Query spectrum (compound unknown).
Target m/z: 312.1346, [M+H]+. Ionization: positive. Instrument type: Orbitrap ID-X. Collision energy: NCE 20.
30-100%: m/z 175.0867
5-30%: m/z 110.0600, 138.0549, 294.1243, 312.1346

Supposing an [M+H]+ ion, M works out to 312.1346 - 1.0073 = 311.1273 Da.
Within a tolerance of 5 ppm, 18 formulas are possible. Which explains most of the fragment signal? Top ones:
C8H19FN7O3P +0.7 ppm, 100%
C17H17N3O3 +1.1 ppm, 100%
C14H18FN3O4 -2.6 ppm, 100%
Candidate C17H17N3O3 preferred (+1.1 ppm, RDBE 11); candidates such as C14H18FN3O4 achieve the same coverage only with more heteroatom kinds.
Going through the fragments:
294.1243 C17H16N3O2+, loss of water (H2O)
175.0867 C10H11N2O+, loss of C7H7NO2
138.0549 C7H8NO2+, loss of C10H10N2O
110.0600 C6H8NO+, loss of C11H10N2O2
Substructures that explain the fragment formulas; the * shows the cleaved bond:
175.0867 *NCc1cc(-c2ccccc2)on1
138.0549 *C(=O)Cc1c(C)noc1C
110.0600 *Cc1c(C)noc1C
What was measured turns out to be Cc1noc(C)c1CC(=O)NCc1cc(-c2ccccc2)on1, i.e. C17H17N3O3.
